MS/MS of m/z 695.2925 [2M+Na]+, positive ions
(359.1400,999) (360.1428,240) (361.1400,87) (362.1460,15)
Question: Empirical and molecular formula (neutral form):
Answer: C17H24N2O3S
Question: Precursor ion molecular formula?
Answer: C34H48N4NaO6S2+
Question: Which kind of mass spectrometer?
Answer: Bruker timsTOF Pro 2
Question: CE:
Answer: 40 eV
Question: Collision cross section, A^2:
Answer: 259.4
